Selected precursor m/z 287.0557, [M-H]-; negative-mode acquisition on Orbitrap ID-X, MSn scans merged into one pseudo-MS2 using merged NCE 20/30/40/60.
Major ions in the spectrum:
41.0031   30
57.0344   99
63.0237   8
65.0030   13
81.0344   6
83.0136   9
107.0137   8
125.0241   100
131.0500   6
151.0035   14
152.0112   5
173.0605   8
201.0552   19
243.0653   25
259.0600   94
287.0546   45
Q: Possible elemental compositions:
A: C15H12O6 (-1.4 ppm), C8H15ClF2N4OS (+2.3 ppm), C16H13FO2S (+3.3 ppm), C6H11F3N6O2S (+4.7 ppm); 28 CHNOPSFCl formulas within 5 ppm
Q: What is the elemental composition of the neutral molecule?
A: C15H12O6
Q: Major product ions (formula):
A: 259.0600 C14H11O5-, 125.0241 C6H5O3-, 41.0031 C2HO-
Q: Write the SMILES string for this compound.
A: O=C1c2c(O)cc(O)cc2OC(c2ccc(O)cc2)C1O
Q: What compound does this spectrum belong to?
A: aromadendrin
Q: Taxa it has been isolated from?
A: Maclura cochinchinensis, Annona muricata, Prunus persica, Maclura pomifera and 42 more
